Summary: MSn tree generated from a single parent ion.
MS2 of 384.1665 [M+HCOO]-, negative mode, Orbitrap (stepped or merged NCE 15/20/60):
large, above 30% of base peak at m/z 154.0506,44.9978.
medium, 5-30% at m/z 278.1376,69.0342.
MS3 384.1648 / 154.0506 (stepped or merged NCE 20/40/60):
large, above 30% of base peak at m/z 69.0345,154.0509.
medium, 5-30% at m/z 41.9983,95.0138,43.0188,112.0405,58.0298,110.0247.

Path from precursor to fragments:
C18H26NO8-, minus C11H18O5 gives C7H8NO3-
1. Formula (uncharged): C17H25NO6
2. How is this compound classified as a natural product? Alkaloids / Lysine alkaloids / Piperidine alkaloids
3. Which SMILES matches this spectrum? CC(=O)OC1(C)CC(C)C(=O)C(C(O)CC2CC(=O)NC(=O)C2)C1
4. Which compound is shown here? Acetoxycycloheximide
5. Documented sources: Streptomyces pulveraceus
